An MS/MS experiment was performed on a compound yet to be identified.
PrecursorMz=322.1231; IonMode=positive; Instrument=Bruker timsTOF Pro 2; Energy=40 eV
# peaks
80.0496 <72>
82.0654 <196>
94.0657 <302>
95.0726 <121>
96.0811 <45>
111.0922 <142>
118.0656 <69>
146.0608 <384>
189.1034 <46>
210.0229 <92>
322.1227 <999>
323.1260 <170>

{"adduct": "[M+H]+", "formula": "C15H19N3O3S", "groups": "lactam, secondary amine, sulfonamide, benzene ring, pyrrolidine", "smiles": "O=C1NCCc2ccc(S(=O)(=O)N3CC4CNCC4C3)cc21"}
